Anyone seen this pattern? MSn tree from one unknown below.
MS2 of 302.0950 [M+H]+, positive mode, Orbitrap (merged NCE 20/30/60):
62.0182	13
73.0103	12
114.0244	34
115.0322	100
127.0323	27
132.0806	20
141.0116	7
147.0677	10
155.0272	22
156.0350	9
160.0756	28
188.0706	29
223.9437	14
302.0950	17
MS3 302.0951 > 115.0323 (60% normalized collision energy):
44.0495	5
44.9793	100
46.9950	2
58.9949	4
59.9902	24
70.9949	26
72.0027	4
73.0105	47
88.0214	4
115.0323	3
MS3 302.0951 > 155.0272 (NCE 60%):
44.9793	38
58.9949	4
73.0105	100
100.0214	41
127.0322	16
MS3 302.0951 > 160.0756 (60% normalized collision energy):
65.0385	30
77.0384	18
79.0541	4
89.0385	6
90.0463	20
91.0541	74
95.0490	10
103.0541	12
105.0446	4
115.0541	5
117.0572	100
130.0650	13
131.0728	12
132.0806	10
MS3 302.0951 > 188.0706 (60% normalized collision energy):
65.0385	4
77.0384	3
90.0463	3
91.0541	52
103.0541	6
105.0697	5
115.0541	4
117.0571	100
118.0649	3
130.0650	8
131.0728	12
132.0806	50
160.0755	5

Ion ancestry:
C15H16N3O2S+ -(C11H9NO2)-> C4H7N2S+
C15H16N3O2S+ -(C9H9NO)-> C6H7N2OS+
C15H16N3O2S+ -(C5H6N2OS)-> C10H10NO+
C15H16N3O2S+ -(C4H6N2S)-> C11H10NO2+
formula: C15H15N3O2S
smiles: Cc1cnc(NC(=O)COc2cccc3c2ccn3C)s1
